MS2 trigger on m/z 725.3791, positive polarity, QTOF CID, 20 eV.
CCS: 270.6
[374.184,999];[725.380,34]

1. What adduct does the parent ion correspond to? [2M+Na]+
2. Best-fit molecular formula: C21H25N3O2
